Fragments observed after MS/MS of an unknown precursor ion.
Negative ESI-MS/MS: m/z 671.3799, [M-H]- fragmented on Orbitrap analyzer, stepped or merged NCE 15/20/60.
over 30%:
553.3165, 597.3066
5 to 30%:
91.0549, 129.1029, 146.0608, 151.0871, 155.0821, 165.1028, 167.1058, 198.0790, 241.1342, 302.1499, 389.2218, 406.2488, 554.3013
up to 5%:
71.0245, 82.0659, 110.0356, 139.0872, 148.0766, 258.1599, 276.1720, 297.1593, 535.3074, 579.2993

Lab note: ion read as [M-H]-, so M = 671.3799 + 1.0073 = 672.3872 Da.
Tolerance 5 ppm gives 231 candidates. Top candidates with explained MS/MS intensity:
C32H49FN10O5 0.0 ppm, 99%
C33H53N8O5P -0.7 ppm, 99%
C39H52N4O6 -2.2 ppm, 99%
Coverage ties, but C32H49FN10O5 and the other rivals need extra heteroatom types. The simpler C39H52N4O6 is right (-2.2 ppm; RDBE 16).
So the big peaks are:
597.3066 C35H41N4O5-, loss of C4H10O
554.3013 C34H40N3O4-, loss of C5H11NO2
553.3165 C34H41N4O3-, loss of C5H10O3
406.2488 C25H32N3O2-, loss of C14H19NO4
129.1029 C6H13N2O-, loss of C33H38N2O5
These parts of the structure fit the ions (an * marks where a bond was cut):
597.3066 *C(=O)NC(Cc1ccccc1)C(O)CC(Cc1ccccc1)C(=O)NC(CC(C)C)C(=O)NC(Cc1ccccc1)C(N)=O
554.3013 *C(Cc1ccccc1)C(O)CC(Cc1ccccc1)C(=O)NC(CC(C)C)C(=O)NC(Cc1ccccc1)C(N)=O
553.3165 *NC(Cc1ccccc1)C(*)CC(Cc1ccccc1)C(=O)NC(CC(C)C)C(=O)NC(Cc1ccccc1)C(N)=O
129.1029 *NC(=O)C(CC(C)C)N*
Structural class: Organic acids and derivatives > Peptidomimetics > Hybrid peptides
The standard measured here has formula C39H52N4O6 and structure CC(C)CC(NC(=O)C(Cc1ccccc1)CC(O)C(Cc1ccccc1)NC(=O)OC(C)(C)C)C(=O)NC(Cc1ccccc1)C(N)=O.
